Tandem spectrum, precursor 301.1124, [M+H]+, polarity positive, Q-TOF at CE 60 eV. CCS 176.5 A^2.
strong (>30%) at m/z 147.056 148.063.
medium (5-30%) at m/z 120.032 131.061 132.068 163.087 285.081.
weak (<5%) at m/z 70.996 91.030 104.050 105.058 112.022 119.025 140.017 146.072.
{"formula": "C15H16N4OS", "smiles": "Cc1nc(C)c(-c2nc(-c3ccc(C(C)C)nc3)no2)s1"}
